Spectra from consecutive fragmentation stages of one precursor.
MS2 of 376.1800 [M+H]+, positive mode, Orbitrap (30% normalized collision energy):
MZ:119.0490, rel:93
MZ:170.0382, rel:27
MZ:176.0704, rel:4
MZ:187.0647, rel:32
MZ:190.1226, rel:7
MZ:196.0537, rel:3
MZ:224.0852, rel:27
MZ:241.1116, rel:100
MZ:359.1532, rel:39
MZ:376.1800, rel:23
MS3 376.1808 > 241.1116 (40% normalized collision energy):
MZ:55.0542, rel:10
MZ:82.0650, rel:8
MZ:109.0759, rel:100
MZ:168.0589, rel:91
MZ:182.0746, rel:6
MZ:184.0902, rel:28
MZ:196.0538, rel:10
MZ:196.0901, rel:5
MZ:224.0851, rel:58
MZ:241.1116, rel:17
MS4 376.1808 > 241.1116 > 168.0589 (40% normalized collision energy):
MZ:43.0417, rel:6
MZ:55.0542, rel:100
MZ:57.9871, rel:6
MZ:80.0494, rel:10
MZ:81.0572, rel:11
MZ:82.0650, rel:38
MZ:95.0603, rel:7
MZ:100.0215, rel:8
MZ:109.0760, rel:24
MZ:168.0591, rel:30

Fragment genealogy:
C18H26N5O2S+ -(C8H9NO)-> C10H17N4OS+
Best-fit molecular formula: C18H25N5O2S
What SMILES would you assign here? CCn1c(SCC(N)=O)nnc1C(NC(=O)c1cccc(C)c1)C(C)C
